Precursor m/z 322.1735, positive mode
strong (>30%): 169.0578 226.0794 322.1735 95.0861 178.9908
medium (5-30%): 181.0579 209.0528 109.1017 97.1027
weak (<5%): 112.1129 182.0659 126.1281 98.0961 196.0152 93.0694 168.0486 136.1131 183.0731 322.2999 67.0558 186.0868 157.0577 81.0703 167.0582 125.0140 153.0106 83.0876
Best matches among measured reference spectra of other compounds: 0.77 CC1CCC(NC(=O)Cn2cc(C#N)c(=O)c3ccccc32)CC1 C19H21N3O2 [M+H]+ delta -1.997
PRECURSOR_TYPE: [M+H-H2O]+
Neutral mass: 339.1758
Which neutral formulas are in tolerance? C17H23F2N3O2 (+2.8 ppm), C14H27F2N3O2S (-7.1 ppm), C16H25N3O5 (-7.8 ppm), C12H26FN5O3S (+8.1 ppm), C16H31ClFNOS (-9.1 ppm); 30 CHNOPSFCl formulas within 10 ppm
Molecular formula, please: C17H23F2N3O2
Fragment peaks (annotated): 226.0794 C10H10F2N3O+; 209.0528 C10H7F2N2O+; 181.0579 C9H7F2N2+; 169.0578 C8H7F2N2+; 95.0861 C7H11+
Functional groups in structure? amide; aniline nitrogen; benzene ring; aryl fluoride
SMILES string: N(C(=O)CNc1cc(F)c(F)cc1NC(C)=O)C1CCC(C)CC1
Which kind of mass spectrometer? Bruker timsTOF Pro 2
Collision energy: 40 eV
CCS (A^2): 183.4
